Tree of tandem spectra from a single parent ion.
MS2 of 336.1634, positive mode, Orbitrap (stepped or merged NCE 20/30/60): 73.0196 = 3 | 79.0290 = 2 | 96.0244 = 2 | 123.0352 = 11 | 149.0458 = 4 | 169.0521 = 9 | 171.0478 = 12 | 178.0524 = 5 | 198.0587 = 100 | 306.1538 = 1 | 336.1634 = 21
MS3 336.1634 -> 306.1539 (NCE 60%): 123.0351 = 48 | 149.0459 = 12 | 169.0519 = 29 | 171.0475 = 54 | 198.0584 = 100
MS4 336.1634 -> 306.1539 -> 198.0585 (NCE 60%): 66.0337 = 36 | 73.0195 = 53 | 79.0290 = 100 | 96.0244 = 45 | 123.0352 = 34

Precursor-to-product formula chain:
C16H20F2N5O+ -(CH2O)-> C15H18F2N5+ -(C8H12)-> C7H6F2N5+
ADDUCT	[M+H]+
FORMULA	C16H19F2N5O
SMILES	C12(CCOCC1)CN(c1ccc3nnc(C(F)F)n3n1)C2C1CC1
